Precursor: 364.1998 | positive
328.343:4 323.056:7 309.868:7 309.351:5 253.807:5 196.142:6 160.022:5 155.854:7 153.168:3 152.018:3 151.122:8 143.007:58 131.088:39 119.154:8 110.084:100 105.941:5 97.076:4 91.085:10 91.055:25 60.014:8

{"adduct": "[M+Na]+", "neutral_mass": "341.2103", "candidate_formulas": "C20H27N3O2 (+0.7 ppm), C10H25F2N9O2 (+1.9 ppm), C15H30F3N3S (-2.0 ppm), C15H27F4N3O (+4.6 ppm), C12H28FN5O5 (+9.2 ppm); 28 CHNOPSFCl formulas within 10 ppm", "formula": "C20H27N3O2", "fragments": "160.022 C6H5N2NaO2+, 110.084 C6H10N2+, 97.076 C5H9N2+", "smiles": "c12ccccc1CC(N(C)C(=O)CCc1nc(C(C)(C)C)no1)CC2", "name": "3-(3-tert-butyl-1,2,4-oxadiazol-5-yl)-N-methyl-N-(1,2,3,4-tetrahydronaphthalen-2-yl)propanamide", "instrument": "Bruker timsTOF Pro 2", "collision_energy": "60 eV", "ccs": "261.8"}
